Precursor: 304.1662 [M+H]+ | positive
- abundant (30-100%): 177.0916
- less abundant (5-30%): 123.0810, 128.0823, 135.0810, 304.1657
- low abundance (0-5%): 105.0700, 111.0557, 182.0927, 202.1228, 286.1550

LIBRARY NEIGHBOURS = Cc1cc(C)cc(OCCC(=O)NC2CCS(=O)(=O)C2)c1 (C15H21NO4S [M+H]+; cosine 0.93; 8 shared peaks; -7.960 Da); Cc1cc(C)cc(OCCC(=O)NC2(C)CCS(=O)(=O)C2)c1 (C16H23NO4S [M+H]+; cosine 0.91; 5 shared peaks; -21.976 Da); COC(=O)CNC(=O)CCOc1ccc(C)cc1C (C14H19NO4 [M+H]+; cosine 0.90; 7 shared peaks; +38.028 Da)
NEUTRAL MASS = 303.1583
CANDIDATE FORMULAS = C16H21N3O3 (+2.1 ppm), C14H23F2N3S (+2.8 ppm), C13H25ClF3NO (+4.1 ppm), C13H25N3O3S (-9.0 ppm); 20 CHNOPSFCl formulas within 10 ppm
FORMULA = C16H21N3O3
FRAGMENTS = 177.0916 C11H13O2+; 135.0810 C9H11O+; 128.0823 C5H10N3O+; 123.0810 C8H11O+; 111.0557 C5H7N2O+
SMILES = C(=O)(CCOc1ccc(C)c(C)c1)NC(C)c1nc(C)no1
INSTRUMENT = Bruker timsTOF Pro 2
COLLISION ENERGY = 20 eV
CCS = 171.0
